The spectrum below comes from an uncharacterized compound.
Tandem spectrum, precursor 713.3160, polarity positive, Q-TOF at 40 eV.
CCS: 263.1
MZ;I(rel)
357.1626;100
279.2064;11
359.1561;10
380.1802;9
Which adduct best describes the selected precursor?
[2M+Na]+
Neutral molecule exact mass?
345.1623
Precursor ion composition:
C34H46N10NaO2S2+
Elemental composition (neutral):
C17H23N5OS
Ring/double-bond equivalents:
9
Deduced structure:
CCc1ncc(C(=O)N2CCCC(Nc3ccc(N)nc3)CC2)s1
